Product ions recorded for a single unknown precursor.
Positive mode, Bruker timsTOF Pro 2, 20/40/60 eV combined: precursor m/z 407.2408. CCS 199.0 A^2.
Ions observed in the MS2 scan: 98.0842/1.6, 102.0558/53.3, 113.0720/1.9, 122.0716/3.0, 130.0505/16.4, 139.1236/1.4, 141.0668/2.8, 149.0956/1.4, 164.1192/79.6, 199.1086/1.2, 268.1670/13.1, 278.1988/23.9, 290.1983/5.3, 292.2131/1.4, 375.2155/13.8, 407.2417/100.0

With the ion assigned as [M+H]+, the free molecule has mass 407.2408 - 1.0073 = 406.2335.
There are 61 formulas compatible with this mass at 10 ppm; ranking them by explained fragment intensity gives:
C19H30N6O4 +1.6 ppm, 100%
C17H35N4O5P -2.4 ppm, 100%
C13H31N10O3P +4.2 ppm, 100%
Rather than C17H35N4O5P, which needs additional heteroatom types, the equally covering C19H30N6O4 is selected (+1.6 ppm, RDBE 8).
Product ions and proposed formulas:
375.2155 C18H27N6O3+, loss of methanol (CH4O)
290.1983 C15H24N5O+, loss of C4H7NO3
278.1988 C14H24N5O+, loss of C5H7NO3
268.1670 C13H22N3O3+, loss of C6H9N3O
164.1192 C9H14N3+, loss of C10H17N3O4
130.0505 C5H8NO3+, loss of C14H23N5O
122.0716 C6H8N3+, loss of C13H23N3O4
102.0558 C4H8NO2+, loss of C15H23N5O2
Result: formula C19H30N6O4, SMILES COC(=O)N(C)CC(=O)N1CCN(C2CCCN(c3cc(C)nn3C)C2=O)CC1
